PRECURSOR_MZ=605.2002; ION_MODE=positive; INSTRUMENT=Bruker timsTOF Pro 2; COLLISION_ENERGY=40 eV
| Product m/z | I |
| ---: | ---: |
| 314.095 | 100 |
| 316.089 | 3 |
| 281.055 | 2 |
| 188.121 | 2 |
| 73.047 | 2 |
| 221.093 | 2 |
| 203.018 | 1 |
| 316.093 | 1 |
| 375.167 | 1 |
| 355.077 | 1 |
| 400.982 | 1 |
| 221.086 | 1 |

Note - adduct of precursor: [2M+Na]+. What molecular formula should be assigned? C11H18FN3O3S. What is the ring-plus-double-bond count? 4. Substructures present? alcohol, sulfonamide, pyrrolidine, pyrazole. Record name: [(2S,4S)-4-fluoro-1-[(1,3,5-trimethyl-1H-pyrazol-4-yl)sulfonyl]pyrrolidin-2-yl]methanol. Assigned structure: Cc1nn(C)c(C)c1S(=O)(=O)N1CC(F)CC1CO.
